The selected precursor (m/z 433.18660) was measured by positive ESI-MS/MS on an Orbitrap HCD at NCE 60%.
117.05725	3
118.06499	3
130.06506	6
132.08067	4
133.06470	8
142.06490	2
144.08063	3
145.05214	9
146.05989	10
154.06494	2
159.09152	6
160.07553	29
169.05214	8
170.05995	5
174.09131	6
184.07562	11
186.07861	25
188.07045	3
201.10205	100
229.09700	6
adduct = [M+H]+
formula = C24H24N4O4
precursor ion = C24H25N4O4+
fragments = 229.09700 C13H13N2O2+, 201.10205 C12H13N2O+, 186.07861 C11H10N2O+, 184.07562 C12H10NO+, 174.09131 C11H12NO+, 169.05214 C11H7NO+, 160.07553 C10H10NO+, 130.06506 C9H8N+
class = Organic acids and derivatives > Carboxylic acids and derivatives
groups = carboxylic acid, amide, methoxy, benzene ring, indole, pyrazole
smiles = COc1ccc(-c2n[nH]c(C)c2CC(=O)NC(Cc2c[nH]c3ccccc23)C(=O)O)cc1
